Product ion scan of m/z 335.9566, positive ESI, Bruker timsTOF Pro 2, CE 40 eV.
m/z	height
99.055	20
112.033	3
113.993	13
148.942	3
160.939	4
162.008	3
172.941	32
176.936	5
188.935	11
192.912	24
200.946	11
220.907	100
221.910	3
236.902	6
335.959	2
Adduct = [M+H]+
Neutral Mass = 334.9488
Formula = C8H7BrFN5O2S
Rdbe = 7
Smiles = Cn1nnc(NS(=O)(=O)c2ccc(F)cc2Br)n1
